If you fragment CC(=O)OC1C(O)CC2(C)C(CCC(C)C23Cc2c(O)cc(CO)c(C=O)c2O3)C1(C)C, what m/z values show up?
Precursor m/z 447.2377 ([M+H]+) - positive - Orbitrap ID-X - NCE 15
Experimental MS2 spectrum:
- +++ [30-100%]: 369.206 [C23H29O4+]
- ++ [5-30%]: 181.049 [C9H9O4+] 318.106 351.196 [C23H27O3+] 387.217 [C23H31O5+] 429.229 [C25H33O6+]
- + [0-5%]: 137.132 [C10H17+] 189.164 [C14H21+] 317.103 [C17H17O6+]
